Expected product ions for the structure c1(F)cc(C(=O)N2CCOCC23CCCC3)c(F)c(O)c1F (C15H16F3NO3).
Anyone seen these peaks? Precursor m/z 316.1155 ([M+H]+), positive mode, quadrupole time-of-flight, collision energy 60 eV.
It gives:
[68.9954,6]; [79.0547,10] C6H7+; [81.0696,4] C6H9+; [119.0110,100] C5H2F3+; [126.0159,3]; [147.0061,36] C6H2F3O+; [174.0177,5]; [175.0007,50] C7H2F3O2+
Ion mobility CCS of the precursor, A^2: 165.7
